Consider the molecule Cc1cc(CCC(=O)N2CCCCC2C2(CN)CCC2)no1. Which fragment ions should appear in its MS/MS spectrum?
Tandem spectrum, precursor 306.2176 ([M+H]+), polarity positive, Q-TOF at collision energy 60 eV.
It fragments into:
Large [>30%]:
77.0393 [C6H5+], 79.0551 [C6H7+], 91.0552 [C7H7+], 93.0706 [C7H9+], 110.0608 [C6H8NO+], 138.0557 [C7H8NO2+]
Medium [5-30%]:
81.0708 [C6H9+], 82.0657 [C5H8N+], 84.0816 [C5H10N+], 96.0455 [C5H6NO+], 105.0702 [C8H9+], 107.0857 [C8H11+], 110.0967 [C7H12N+], 152.1439 [C10H18N+]
Small [<5%]:
70.0662 [C4H8N+], 124.1128 [C8H14N+]
CCS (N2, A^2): 167.0
